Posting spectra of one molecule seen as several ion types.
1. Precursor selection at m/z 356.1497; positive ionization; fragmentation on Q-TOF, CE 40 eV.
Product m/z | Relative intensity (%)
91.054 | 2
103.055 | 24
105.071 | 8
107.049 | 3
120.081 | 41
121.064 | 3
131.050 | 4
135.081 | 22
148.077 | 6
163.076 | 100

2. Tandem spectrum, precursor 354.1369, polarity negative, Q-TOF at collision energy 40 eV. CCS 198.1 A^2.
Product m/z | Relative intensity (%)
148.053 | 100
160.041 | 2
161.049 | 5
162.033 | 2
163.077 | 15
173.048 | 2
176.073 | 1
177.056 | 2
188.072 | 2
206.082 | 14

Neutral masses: 355.1424 from 356.1497 as [M+H]+, 355.1442 from 354.1369 as [M-H]-.
- What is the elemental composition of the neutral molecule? C20H21NO5
- What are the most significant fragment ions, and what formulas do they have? from the [M-H]- precursor, 206.082 C11H12NO3-, 163.077 C10H11O2-, 161.049 C9H7NO2-, 148.053 C9H8O2-
- Compound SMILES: COc1ccc2c(c1)CC(C(=O)NCC(C(=O)O)c1ccccc1)CO2
